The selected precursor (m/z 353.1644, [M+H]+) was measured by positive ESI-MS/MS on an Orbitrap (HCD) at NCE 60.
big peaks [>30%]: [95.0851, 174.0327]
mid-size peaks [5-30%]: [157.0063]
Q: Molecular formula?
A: C16H24N4O3S
Q: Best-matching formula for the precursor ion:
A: C16H25N4O3S+
Q: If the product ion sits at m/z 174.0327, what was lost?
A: C11H17NO
Q: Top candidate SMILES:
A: CC(C)NC(=O)NS(=O)(=O)c1cnccc1NC1CC2CCC1C2
